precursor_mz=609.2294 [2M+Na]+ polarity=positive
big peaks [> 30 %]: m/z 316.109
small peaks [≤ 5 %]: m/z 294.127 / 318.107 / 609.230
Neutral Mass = 293.1198
Formula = C14H19N3O2S
Rdbe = 7
Instrument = Bruker timsTOF Pro 2
Collision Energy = 20 eV
Ccs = 247.2
